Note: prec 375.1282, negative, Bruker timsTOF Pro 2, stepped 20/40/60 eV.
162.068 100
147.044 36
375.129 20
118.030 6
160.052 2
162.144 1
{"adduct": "[M-H]-", "formula": "C18H18F2N4O3", "fragments": "162.068 C8H8N3O-; 147.044 C9H7O2-; 118.030 C7H4NO-", "smiles": "Cn1nc(-c2ccco2)cc1NC(=O)NCc1cccc(OCC(F)F)c1", "name": "1-{[3-(2,2-difluoroethoxy)phenyl]methyl}-3-[3-(furan-2-yl)-1-methyl-1H-pyrazol-5-yl]urea"}
